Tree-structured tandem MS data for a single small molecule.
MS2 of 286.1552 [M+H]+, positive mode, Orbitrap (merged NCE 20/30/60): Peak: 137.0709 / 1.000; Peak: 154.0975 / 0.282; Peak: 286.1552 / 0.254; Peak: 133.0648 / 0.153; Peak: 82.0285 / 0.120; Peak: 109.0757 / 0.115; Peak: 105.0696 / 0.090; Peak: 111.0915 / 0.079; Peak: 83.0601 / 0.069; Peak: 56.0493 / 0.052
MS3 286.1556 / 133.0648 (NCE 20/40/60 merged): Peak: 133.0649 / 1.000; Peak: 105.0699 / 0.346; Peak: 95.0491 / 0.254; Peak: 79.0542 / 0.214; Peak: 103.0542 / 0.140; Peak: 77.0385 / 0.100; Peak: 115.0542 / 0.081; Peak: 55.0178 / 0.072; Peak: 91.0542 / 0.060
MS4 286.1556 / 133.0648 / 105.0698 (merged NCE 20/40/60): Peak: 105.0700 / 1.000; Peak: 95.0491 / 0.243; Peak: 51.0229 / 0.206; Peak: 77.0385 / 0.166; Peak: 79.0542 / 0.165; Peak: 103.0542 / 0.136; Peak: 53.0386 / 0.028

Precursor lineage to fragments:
C16H20N3O2+, minus C7H11N3O gives C9H9O+, minus CO gives C8H9+
Formula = C16H19N3O2
Smiles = CCc1nn(C)cc1C(=O)NC1c2ccccc2CC1O
